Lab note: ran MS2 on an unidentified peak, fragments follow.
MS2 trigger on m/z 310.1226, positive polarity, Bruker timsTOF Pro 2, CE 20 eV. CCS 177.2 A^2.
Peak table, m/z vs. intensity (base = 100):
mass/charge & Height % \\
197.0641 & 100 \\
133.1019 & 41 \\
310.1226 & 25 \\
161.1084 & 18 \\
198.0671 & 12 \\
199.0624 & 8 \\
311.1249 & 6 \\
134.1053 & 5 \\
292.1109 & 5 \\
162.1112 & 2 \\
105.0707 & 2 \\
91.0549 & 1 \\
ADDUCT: [M+H]+
NEUTRAL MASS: 309.1147
PRECURSOR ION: C14H20N3O3S+
FRAGMENTS: 292.1109 C14H18N3O2S+; 197.0641 C10H13O2S+; 133.1019 C10H13+
NEUTRAL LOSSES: H2O (water) to 292.1109
FORMULA: C14H19N3O3S
RDBE: 7
GROUPS: sulfonamide, benzene ring
SMILES: Cc1noc(CNS(=O)(=O)c2ccc(C(C)(C)C)cc2)n1
NAME: 4-tert-butyl-N-[(3-methyl-1,2,4-oxadiazol-5-yl)methyl]benzene-1-sulfonamide
